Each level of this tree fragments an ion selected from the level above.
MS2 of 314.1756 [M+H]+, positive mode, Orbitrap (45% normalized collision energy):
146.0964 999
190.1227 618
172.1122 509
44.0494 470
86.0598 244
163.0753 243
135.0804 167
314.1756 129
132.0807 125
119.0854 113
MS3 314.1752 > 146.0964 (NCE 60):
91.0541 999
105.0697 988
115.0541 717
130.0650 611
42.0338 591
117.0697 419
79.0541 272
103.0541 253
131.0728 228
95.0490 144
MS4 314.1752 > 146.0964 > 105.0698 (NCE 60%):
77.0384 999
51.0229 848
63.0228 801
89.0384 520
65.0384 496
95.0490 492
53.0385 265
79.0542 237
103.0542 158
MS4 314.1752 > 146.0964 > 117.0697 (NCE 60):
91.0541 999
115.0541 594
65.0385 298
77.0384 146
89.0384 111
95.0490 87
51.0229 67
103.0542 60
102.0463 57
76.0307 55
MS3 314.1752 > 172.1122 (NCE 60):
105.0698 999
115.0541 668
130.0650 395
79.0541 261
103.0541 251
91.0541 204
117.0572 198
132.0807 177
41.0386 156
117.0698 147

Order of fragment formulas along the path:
C19H24NO3+ -(C9H12O3)-> C10H12N+ -(C2H3N)-> C8H9+
C19H24NO3+ -(C9H12O3)-> C10H12N+ -(CH3N)-> C9H9+
C19H24NO3+ -(C7H10O3)-> C12H14N+
1. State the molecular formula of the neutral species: C19H23NO3
2. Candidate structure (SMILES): COc1cccc(OCC(O)CN2CCc3ccccc3C2)c1
3. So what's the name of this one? 1-(3,4-dihydro-1H-isoquinolin-2-yl)-3-(3-methoxyphenoxy)propan-2-ol
